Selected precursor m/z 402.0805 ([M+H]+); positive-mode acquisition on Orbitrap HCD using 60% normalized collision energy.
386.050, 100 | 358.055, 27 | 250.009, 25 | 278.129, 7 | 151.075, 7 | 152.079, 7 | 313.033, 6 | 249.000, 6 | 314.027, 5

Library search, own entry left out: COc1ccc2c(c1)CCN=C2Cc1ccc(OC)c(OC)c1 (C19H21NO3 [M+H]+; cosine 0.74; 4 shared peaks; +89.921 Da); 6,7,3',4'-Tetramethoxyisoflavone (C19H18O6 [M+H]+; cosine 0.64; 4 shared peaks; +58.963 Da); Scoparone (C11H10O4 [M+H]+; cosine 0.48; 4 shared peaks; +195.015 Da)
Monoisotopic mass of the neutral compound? 401.0739
Determine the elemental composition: C19H20BrN3O2
Ion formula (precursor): C19H21BrN3O2+
What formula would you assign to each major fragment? 386.050 C18H17BrN3O2+, 358.055 C17H17BrN3O+, 250.009 C11H11BrN2+
Deduced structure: COc1ccc(Nc2cc(C)nc3c(C)cc(Br)c(N)c23)cc1OC
